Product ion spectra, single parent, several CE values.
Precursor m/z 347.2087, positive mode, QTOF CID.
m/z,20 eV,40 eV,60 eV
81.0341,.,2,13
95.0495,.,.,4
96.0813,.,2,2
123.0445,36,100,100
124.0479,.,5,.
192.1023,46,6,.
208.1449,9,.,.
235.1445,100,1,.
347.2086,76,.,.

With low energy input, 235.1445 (C13H19N2O2+) is the prominent product ion; with high energy input, 123.0445 (C7H7O2+) is.
1. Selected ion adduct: [M+H]+
2. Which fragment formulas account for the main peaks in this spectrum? 235.1445 C13H19N2O2+; 192.1023 C11H14NO2+; 123.0445 C7H7O2+; 81.0341 C5H5O+
3. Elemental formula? C18H26N4O3
4. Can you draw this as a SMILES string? Cc1cc(C(=O)NC2CCN(Cc3noc(C(C)C)n3)CC2)c(C)o1
5. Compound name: 2,5-dimethyl-N-(1-{[5-(propan-2-yl)-1,2,4-oxadiazol-3-yl]methyl}piperidin-4-yl)furan-3-carboxamide
